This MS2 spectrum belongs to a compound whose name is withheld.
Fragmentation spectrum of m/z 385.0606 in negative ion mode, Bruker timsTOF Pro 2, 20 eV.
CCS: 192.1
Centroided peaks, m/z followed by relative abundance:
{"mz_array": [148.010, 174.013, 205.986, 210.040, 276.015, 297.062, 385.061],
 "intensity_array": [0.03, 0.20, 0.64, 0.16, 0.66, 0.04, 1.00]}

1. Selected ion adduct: [M-H]-
2. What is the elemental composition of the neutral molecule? C18H15FN4OS2
3. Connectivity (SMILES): CC(Sc1nnc2sc3ccccc3n12)C(=O)NCc1ccc(F)cc1
